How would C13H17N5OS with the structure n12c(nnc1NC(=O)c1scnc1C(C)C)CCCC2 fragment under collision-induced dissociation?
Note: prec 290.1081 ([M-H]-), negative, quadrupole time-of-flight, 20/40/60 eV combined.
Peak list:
84.004, 19
99.027, 89
126.038, 37
290.108, 100
CCS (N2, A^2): 173.8
